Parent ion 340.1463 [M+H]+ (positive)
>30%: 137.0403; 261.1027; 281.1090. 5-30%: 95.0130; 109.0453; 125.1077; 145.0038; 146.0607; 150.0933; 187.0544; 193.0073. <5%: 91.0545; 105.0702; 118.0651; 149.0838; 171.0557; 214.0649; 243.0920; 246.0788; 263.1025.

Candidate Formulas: C13H23ClF5NO (+0.6 ppm), C19H18FN3O2 (+2.1 ppm), C11H17N9O4 (-3.9 ppm), C13H20F3N3O4 (-4.6 ppm), C24H18FN (-9.7 ppm); 52 CHNOPSFCl formulas within 10 ppm
Formula: C19H18FN3O2
Precursor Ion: C19H19FN3O2+
Fragments: 281.1090 C17H14FN2O+; 261.1027 C17H13N2O+; 137.0403 C8H6FO+
Diagnostic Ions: 109.0453 = fluorobenzyl
Smiles: CNC(=O)Cn1ccc2ccc(NC(=O)c3cc(C)ccc3F)cc21
Instrument: Bruker timsTOF Pro 2
Collision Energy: 40 eV
Ccs: 179.7
